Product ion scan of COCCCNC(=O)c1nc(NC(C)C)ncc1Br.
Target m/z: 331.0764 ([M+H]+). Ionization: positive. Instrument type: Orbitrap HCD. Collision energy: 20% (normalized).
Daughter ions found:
<masses>73.0646 255.0237 257.0030 260.0027 271.0188 299.0501 331.0762</masses>
<heights>0.04 0.04 0.09 0.03 0.21 1.00 0.25</heights>
<assignment>"C4H9O+" "C9H12BrN4+" "C8H10BrN4O+" "C8H11BrN3O2+" "C9H12BrN4O+" "C11H16BrN4O+" "C12H20BrN4O2+"</assignment>
